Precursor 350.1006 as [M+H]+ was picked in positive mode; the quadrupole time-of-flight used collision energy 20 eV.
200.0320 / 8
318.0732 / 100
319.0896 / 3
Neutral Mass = 349.0926
Candidate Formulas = C18H14F3NO3 (+2.1 ppm), C11H19F3NO6P (+8.9 ppm), C16H13F6NO (+9.1 ppm); 93 CHNOPSFCl formulas within 10 ppm
Formula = C18H14F3NO3
Fragments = 318.0732 C17H11F3NO2+
Smiles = COCc1c(C(=O)Nc2ccc(C(F)(F)F)cc2)oc2ccccc12
